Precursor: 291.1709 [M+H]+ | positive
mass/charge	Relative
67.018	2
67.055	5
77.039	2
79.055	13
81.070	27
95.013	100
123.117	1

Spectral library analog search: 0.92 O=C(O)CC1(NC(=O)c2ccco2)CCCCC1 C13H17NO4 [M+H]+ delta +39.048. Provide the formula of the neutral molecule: C16H22N2O3. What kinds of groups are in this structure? amide; furan. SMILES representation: c1cc(C(=O)NCC(=O)NC(C)C2CC3CCC2C3)co1. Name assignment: N-(1-{bicyclo[2.2.1]heptan-2-yl}ethyl)-2-[(furan-3-yl)formamido]acetamide. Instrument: Bruker timsTOF Pro 2. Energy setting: 60 eV. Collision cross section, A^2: 173.9.
